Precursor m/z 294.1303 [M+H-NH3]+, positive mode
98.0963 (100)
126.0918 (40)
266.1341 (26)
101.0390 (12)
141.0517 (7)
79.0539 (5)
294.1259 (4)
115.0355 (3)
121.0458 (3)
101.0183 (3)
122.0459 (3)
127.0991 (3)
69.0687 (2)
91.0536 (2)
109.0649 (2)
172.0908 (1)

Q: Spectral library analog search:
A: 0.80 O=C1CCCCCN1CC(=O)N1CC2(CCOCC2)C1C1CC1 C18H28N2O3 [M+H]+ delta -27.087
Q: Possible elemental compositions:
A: C11H26N4O2S2 (-0.5 ppm), C16H20F2N2O2 (+0.9 ppm), C18H24ClFO (-1.3 ppm), C11H21ClF2N6 (+3.7 ppm), C14H25F2O3P (-4.4 ppm); 28 CHNOPSFCl formulas within 10 ppm
Q: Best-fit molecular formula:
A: C16H20F2N2O2
Q: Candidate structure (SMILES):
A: CC1CCC(C(N)=O)CN1C(=O)CCc1cccc(F)c1F
Q: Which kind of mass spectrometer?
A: Bruker timsTOF Pro 2
Q: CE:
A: stepped 20/40/60 eV
Q: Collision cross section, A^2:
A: 156.9
